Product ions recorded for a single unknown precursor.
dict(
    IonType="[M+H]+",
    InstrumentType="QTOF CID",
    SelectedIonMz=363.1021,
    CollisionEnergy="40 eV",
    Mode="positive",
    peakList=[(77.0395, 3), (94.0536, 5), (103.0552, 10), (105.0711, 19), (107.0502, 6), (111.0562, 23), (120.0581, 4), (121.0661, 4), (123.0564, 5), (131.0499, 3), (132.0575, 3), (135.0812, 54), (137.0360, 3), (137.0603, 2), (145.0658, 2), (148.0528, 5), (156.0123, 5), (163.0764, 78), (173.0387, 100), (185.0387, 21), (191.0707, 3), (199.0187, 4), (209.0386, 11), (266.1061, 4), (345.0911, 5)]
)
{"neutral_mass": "362.0936", "precursor_ion": "C17H19N2O5S+", "fragments": "345.0911 C17H17N2O4S+, 163.0764 C10H11O2+, 156.0123 C6H6NO2S+, 148.0528 C9H8O2+, 135.0812 C9H11O+, 107.0502 C7H7O+, 105.0711 C8H9+, 103.0552 C8H7+", "neutral_losses": "H2O (water) to 345.0911", "formula": "C17H18N2O5S", "rdbe": "10", "groups": "amide, methoxy, benzene ring, pyridine", "smiles": "COc1ccc2c(c1)CC(C(=O)Nc1cc(S(C)(=O)=O)ccn1)CO2"}
